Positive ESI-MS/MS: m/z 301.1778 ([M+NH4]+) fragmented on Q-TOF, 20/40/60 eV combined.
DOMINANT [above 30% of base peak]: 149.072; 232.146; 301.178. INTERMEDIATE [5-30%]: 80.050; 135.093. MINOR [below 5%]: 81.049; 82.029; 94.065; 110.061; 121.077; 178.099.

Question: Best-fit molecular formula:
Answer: C15H17N5O
Question: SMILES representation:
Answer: Cn1ccnc1C1OCCC1CNc1cnccc1C#N
Question: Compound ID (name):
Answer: 3-({[(2R,3S)-2-(1-methyl-1H-imidazol-2-yl)oxolan-3-yl]methyl}amino)pyridine-4-carbonitrile
